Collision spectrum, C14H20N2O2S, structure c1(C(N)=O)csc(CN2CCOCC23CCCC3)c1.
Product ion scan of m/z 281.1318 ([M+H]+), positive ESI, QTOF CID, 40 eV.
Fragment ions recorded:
# high [above 30% of base peak]
113.006, 140.017
# mid [5-30%]
85.011
# low [below 5%]
97.011, 112.022, 122.990
